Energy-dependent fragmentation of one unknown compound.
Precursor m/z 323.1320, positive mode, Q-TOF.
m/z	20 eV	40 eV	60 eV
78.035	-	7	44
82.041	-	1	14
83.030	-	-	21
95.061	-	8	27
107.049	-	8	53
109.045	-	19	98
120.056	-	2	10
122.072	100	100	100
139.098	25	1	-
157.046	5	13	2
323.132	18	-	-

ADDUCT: [M+H]+
FORMULA: C15H16F2N4O2
SMILES: O=C(Cc1ccccc1OC(F)F)NC1(c2nnc[nH]2)CCC1
